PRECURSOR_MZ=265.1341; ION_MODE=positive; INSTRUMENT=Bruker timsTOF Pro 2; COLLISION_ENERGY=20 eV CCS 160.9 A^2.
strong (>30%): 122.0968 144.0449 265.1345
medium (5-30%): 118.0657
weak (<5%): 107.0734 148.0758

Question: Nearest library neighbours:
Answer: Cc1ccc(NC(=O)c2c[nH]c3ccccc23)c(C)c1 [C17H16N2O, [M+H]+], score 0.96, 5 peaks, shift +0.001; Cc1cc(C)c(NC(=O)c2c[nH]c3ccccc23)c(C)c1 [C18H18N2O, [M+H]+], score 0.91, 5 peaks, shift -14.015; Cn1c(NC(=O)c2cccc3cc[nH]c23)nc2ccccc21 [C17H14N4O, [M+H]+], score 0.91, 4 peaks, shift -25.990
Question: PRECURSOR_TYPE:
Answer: [M+H]+
Question: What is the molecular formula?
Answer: C17H16N2O
Question: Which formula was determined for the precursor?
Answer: C17H17N2O+
Question: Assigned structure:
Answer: Cc1cccc(C)c1NC(=O)c1c[nH]c2ccccc12
Question: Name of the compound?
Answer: N-(2,6-dimethylphenyl)-1H-indole-3-carboxamide
